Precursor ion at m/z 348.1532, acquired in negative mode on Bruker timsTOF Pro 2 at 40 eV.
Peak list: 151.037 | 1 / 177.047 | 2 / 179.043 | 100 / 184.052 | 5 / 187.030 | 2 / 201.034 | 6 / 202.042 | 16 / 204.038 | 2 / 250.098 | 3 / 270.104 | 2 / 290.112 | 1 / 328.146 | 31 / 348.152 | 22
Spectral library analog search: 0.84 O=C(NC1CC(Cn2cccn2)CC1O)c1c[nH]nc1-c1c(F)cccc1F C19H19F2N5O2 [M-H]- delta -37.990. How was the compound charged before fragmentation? [M-H]-. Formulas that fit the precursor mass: C18H21F2N3O2 (+0.8 ppm), C13H19N9O3 (-1.7 ppm), C11H26F3N5S2 (+6.6 ppm), C10H22F3N5O5 (+9.1 ppm); 50 CHNOPSFCl formulas within 10 ppm. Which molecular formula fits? C18H21F2N3O2. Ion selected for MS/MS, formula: C18H20F2N3O2-. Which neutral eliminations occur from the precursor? FH (hydrogen fluoride) to 328.146. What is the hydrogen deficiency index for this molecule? 9. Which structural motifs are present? amide, benzene ring, pyrazole, aryl fluoride. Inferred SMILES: CC1(C)CC(NC(=O)c2c[nH]nc2-c2c(F)cccc2F)C(C)(C)O1.
